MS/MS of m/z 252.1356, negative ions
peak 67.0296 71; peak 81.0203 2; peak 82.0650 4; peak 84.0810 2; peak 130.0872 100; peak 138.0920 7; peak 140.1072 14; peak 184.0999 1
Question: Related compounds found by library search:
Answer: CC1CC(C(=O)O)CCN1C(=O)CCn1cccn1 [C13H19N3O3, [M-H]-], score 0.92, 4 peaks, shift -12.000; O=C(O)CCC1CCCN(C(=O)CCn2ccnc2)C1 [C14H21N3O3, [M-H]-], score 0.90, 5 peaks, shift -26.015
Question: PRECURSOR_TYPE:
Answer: [M-H]-
Question: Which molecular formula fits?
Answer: C12H19N3O3
Question: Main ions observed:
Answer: 140.1072 C8H14NO-; 138.0920 C8H12NO-; 130.0872 C6H12NO2-; 82.0650 C5H8N-; 67.0296 C3H3N2-
Question: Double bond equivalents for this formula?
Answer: 5
Question: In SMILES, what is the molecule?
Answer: CCC(C)C(NC(=O)CCn1ccnc1)C(=O)O
Question: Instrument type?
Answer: Bruker timsTOF Pro 2
Question: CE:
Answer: 40 eV
Question: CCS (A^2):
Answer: 178.2
